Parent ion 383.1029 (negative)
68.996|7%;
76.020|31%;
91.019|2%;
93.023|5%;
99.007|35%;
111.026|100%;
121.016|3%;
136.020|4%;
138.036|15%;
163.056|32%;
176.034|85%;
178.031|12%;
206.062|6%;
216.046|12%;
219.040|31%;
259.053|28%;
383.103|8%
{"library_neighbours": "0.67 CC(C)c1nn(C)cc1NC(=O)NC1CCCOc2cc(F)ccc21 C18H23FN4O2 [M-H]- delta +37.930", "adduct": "[M-H]-", "neutral_mass": "384.1097", "formula": "C18H16F4N2O3", "groups": "amide; benzene ring; pyridine; trifluoromethyl; aryl fluoride", "smiles": "O=C(NC1CCCOc2ccc(F)cc21)c1ccc(OCC(F)(F)F)nc1", "name": "N-(7-fluoro-2,3,4,5-tetrahydro-1-benzoxepin-5-yl)-6-(2,2,2-trifluoroethoxy)pyridine-3-carboxamide", "instrument": "Bruker timsTOF Pro 2", "collision_energy": "40 eV", "ccs": "190.0"}
